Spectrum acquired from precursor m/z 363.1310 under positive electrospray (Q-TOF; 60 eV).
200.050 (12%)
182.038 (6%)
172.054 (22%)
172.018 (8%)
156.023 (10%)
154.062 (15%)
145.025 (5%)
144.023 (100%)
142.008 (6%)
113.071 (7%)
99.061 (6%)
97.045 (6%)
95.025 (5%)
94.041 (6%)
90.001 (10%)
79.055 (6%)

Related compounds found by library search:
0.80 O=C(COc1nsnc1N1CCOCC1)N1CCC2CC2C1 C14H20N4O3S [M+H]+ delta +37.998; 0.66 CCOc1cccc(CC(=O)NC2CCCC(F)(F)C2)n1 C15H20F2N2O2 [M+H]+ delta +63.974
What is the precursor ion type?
[M+H]+
Calculate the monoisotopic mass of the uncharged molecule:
362.1224
Molecular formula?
C14H20F2N4O3S
Give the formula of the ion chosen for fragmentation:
C14H21F2N4O3S+
Molecular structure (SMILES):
O=C(COc1nsnc1N1CCOCC1)NCC1CCCC1(F)F
